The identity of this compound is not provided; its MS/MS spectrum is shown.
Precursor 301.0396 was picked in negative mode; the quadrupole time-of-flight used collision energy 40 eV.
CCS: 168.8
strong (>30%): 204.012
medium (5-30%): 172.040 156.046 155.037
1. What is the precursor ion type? [M-H]-
2. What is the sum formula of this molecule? C13H10N4O3S
3. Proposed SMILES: O=c1nc(CN2c3cccc4cccc(c34)S2(=O)=O)[nH][nH]1
